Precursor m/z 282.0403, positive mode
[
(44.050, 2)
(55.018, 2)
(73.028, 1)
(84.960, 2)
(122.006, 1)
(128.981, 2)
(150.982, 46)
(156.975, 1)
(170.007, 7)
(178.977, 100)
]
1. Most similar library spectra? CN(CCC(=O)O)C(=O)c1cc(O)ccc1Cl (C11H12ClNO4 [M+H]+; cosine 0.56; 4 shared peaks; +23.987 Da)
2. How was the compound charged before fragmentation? [M+H]+
3. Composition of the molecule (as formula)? C10H10F3NO3S
4. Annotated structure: CN(CCC(=O)O)C(=O)c1ccsc1C(F)(F)F
5. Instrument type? Orbitrap ID-X
6. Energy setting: NCE 60%
